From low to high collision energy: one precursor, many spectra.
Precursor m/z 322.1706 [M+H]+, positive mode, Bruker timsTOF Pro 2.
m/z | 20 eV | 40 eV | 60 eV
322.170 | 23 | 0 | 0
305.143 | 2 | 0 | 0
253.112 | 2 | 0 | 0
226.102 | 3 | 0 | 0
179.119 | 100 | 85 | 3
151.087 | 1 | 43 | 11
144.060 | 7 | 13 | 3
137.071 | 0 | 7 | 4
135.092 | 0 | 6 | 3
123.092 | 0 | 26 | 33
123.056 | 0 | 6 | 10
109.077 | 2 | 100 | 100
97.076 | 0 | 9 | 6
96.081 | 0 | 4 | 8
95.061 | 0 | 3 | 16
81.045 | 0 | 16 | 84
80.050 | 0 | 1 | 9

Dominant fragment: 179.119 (C10H15N2O+) at low energy, 109.077 (C6H9N2+) at high energy.
- Main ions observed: 179.119 C10H15N2O+; 151.087 C8H11N2O+; 144.060 C5H10N3S+; 123.092 C7H11N2+; 109.077 C6H9N2+; 95.061 C5H7N2+; 81.045 C4H5N2+
- Molecular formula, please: C15H23N5OS
- Top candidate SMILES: CCn1cc(C2OCCCC2Nc2nc(C(C)C)ns2)cn1
